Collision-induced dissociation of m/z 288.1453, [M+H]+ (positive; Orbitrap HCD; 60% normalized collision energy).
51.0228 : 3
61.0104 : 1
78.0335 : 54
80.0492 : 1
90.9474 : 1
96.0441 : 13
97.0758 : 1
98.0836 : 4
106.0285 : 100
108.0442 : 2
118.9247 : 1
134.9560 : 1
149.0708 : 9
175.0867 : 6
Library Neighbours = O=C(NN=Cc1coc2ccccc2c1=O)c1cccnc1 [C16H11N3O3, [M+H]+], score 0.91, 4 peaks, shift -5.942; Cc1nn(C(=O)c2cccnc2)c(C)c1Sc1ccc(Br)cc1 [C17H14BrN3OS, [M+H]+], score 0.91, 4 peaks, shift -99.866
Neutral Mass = 287.1382
Formula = C14H17N5O2
Fragments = 175.0867 C10H11N2O+; 149.0708 C8H9N2O+; 106.0285 C6H4NO+; 96.0441 C5H6NO+; 78.0335 C5H4N+
Groups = amide; tertiary amine; pyridine; piperazine
Smiles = Cc1nc(CN2CCN(C(=O)c3cccnc3)CC2)no1
